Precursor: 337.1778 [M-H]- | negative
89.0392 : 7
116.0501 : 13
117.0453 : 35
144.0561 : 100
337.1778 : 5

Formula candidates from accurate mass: C18H30N2S2 (+0.1 ppm), C10H23F5N6O (-0.8 ppm), C18H22N6O (-1.3 ppm), C17H26N2O5 (+2.7 ppm), C15H23FN6O2 (-4.7 ppm); 18 CHNOPSFCl formulas within 5 ppm. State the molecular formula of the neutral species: C18H22N6O. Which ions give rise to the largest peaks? 144.0561 C8H6N3-; 117.0453 C7H5N2-. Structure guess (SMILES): c1cccc(-c2cn(CCNC(=O)c3cc(C(C)C)nn3C)nn2)c1. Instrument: Orbitrap ID-X. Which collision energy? merged NCE 20/30/60.
